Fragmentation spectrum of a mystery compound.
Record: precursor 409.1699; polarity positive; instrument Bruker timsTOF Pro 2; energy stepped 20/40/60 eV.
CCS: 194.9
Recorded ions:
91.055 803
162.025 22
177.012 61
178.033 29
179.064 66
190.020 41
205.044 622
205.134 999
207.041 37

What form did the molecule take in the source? [M+H]+
From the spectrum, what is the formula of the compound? C22H24N4O2S
Identified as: 1-[(1-benzyl-5-oxopyrrolidin-3-yl)methyl]-3-(6-ethyl-1,3-benzothiazol-2-yl)urea
In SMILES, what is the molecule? CCc1ccc2nc(NC(=O)NCC3CC(=O)N(Cc4ccccc4)C3)sc2c1
